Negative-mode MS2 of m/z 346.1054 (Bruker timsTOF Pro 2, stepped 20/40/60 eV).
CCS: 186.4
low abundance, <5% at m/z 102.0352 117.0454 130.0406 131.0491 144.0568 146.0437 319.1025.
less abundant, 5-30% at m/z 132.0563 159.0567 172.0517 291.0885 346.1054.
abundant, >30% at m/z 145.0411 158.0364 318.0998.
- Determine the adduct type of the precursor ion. [M-H]-
- Monoisotopic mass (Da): 347.1131
- Give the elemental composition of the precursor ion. C17H12N7O2-
- Formula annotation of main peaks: 172.0517 C9H6N3O-, 159.0567 C9H7N2O-, 145.0411 C8H5N2O-
- Interpret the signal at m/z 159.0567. C9H7N2O-
- Interpret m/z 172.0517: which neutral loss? C8H6N4O
- Formula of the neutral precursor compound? C17H13N7O2
- How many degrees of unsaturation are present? 15
- Substructures: amide, benzene ring, pyrimidine
- Proposed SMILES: O=C(Cn1cnc2ccccc2c1=O)Nc1ccc(-n2cnnn2)cc1
